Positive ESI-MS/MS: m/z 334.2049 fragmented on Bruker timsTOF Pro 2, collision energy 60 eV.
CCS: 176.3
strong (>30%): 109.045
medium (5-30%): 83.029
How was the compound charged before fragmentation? [M+H]+
Neutral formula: C17H24FN5O
Assign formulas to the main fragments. 109.045 C7H6F+
Diagnostic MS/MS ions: 109.045 = fluorobenzyl
Number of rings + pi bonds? 8
What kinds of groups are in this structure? tertiary amine, benzene ring, aryl fluoride
Structure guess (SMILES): CC(C)n1nnnc1CN(Cc1cccc(F)c1)CC1CCCO1
